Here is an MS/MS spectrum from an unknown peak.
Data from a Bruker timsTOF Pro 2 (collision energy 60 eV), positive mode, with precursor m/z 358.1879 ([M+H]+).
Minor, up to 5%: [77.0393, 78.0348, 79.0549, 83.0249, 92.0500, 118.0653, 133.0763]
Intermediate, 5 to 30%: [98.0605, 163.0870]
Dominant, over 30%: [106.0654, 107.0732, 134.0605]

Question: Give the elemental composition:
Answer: C18H23N5O3
Question: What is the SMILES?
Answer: C1(N2CCOC(c3nc(C)no3)C2)CN(C(=O)Cc2cccnc2C)C1
